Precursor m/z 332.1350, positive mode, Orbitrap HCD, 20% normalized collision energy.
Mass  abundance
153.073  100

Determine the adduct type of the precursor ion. [M+H]+. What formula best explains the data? C15H25NO3S2. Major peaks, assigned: 153.073 C9H13S+. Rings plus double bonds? 4. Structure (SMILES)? CC(C)(C)c1ccc(CNCC2(O)CCS(=O)(=O)CC2)s1.
